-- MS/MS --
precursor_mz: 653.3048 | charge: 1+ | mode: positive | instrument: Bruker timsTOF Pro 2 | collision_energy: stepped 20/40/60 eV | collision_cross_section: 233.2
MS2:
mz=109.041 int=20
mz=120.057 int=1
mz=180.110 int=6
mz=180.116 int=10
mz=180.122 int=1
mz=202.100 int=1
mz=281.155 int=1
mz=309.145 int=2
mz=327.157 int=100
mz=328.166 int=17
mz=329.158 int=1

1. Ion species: [2M+H]+
2. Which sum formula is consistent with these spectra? C16H18N6O2
3. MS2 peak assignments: 327.157 C16H19N6O2+; 109.041 C5H5N2O+
4. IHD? 11
5. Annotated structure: CC(C)C(NC(=O)c1cn(C)cn1)c1nc(-c2cccnc2)no1
